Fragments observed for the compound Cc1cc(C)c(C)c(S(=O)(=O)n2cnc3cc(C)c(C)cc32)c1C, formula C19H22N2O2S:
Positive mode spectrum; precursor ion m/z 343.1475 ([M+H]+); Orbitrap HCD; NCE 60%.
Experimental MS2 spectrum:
91.0539:124 93.0696:56 105.0696:426 117.0696:41[C9H9+] 118.0774:63[C9H10+] 131.0853:71[C10H11+] 133.1010:999[C10H13+] 146.0837:43[C9H10N2+]
